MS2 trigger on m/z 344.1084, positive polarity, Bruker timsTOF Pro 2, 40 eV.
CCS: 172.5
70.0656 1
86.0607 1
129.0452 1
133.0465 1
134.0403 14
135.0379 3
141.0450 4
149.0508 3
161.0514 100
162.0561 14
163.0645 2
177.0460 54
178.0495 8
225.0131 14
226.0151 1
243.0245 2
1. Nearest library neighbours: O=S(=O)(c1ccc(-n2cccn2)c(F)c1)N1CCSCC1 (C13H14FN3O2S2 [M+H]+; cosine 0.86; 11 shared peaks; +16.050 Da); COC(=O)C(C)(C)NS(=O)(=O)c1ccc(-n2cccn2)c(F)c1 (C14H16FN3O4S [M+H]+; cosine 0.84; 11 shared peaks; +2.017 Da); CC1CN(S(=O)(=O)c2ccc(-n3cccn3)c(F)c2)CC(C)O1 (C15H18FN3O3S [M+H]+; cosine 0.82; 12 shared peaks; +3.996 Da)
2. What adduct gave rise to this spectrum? [M+H]+
3. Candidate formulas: C14H18FN3O4S (+2.7 ppm), C14H21N3O3S2 (-3.8 ppm), C13H21F3NO2PS (+8.3 ppm); 77 CHNOPSFCl formulas within 10 ppm
4. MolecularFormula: C14H18FN3O4S
5. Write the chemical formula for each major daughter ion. 225.0131 C9H6FN2O2S+, 161.0514 C9H6FN2+, 141.0450 C9H5N2+
6. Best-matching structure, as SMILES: COCC(O)CN(C)S(=O)(=O)c1ccc(-n2cccn2)c(F)c1
